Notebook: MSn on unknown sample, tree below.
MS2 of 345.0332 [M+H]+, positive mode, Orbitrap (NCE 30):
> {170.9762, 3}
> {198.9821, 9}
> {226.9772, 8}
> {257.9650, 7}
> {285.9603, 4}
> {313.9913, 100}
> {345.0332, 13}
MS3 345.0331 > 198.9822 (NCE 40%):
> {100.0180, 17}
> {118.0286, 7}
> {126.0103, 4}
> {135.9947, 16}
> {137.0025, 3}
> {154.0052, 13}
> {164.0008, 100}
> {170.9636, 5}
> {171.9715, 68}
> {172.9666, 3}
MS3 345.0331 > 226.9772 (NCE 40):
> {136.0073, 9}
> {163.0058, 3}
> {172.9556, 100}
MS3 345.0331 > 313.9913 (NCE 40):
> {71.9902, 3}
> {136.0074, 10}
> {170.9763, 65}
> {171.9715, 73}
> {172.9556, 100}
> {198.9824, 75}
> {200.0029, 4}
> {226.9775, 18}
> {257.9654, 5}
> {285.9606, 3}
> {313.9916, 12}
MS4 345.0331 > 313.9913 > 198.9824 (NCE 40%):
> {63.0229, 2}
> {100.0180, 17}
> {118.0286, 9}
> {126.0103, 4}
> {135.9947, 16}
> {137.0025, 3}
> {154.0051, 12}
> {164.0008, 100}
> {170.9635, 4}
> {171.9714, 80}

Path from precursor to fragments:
C13H15Cl2N4OS+ -(CH5N)-> C12H10Cl2N3OS+
{"formula": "C13H14Cl2N4OS", "name": "2-{[5-(2,4-dichlorophenyl)-4-ethyl-4H-1,2,4-triazol-3-yl]sulfanyl}-N-methylacetamide", "smiles": "CCn1c(SCC(=O)NC)nnc1-c1ccc(Cl)cc1Cl"}
